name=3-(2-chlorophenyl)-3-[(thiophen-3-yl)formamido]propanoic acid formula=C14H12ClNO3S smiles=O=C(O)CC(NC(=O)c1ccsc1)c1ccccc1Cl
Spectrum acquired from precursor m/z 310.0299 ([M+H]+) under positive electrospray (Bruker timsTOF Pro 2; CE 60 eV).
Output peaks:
Ion m/z: 77.039 82.995 85.011 101.039 102.046 110.990 113.016 137.016 140.027 141.011
Rel. Int.: 0.29 0.25 0.11 0.09 0.08 1.00 0.09 0.06 0.02 0.04
ann: [C6H5+] [C4H3S+] [C4H5S+] [C8H5+] [C8H6+] [C5H3OS+] [C6H6Cl+] [C8H6Cl+] [C7H7ClN+] -
CCS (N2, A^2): 164.4
